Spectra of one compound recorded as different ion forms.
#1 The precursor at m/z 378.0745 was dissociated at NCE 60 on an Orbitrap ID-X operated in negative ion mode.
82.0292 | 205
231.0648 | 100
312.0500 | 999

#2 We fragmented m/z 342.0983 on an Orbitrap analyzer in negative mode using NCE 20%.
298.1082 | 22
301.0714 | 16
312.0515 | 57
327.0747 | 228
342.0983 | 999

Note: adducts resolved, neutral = 343.1051 from 378.0745 as [M+Cl]-; 343.1056 from 342.0983 as [M-H]-.
Write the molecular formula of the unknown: C18H17NO6
Peak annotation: from the [M+Cl]- precursor, 312.0500 C16H10NO6-; 82.0292 C4H4NO-
Where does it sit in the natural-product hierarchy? Polyketides; Aromatic polyketides; Usnic acid and derivatives
What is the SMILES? O=C1C(=C(C)N)C(=O)C=C2Oc3c(C(C)=O)c(O)c(C)c(O)c3C12C
Structure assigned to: Usenamine A
